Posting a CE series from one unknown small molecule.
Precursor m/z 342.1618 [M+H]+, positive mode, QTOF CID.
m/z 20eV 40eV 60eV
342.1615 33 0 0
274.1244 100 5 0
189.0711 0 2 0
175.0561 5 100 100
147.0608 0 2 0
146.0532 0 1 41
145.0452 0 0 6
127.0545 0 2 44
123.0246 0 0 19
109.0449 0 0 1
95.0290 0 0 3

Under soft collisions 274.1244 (C16H17FNO2+) leads; under hard collisions 175.0561 (C11H8FO+) leads.
Fragments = 274.1244 C16H17FNO2+, 175.0561 C11H8FO+, 146.0532 C10H7F+, 127.0545 C10H7+
Formula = C19H20FN3O2
Smiles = O=C(CCc1ccc(-c2ccccc2F)o1)NCCCn1ccnc1
